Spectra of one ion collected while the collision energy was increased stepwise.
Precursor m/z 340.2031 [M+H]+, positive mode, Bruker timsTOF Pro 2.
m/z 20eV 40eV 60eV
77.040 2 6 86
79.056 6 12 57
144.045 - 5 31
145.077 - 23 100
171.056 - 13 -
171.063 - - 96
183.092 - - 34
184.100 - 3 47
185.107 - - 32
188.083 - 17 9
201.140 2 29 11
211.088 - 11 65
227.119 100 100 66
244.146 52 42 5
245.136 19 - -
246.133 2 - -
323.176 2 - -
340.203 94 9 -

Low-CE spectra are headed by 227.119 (C14H15N2O+); high-CE spectra are headed by 145.077 (C9H9N2+).
1. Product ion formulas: 244.146 C14H18N3O+; 227.119 C14H15N2O+; 211.088 C13H11N2O+; 201.140 C13H17N2+; 188.083 C10H10N3O+; 185.107 C12H13N2+; 184.100 C12H12N2+; 183.092 C12H11N2+
2. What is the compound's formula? C20H25N3O2
3. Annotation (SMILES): CC(C)(C)c1nn(-c2ccccc2)cc1C(=O)NC1C=CC(CO)C1
